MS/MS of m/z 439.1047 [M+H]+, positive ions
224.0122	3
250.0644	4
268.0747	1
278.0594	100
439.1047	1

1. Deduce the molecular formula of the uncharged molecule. C19H17F3N4O3S
2. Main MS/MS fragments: 278.0594 C12H12N3O3S+; 250.0644 C11H12N3O2S+
3. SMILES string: C(F)(F)(F)c1ccccc1NC(=O)Cn1ncc2c(c1=O)N(CC1CC1)C(=O)CS2
4. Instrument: Orbitrap ID-X
5. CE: 15% (normalized)
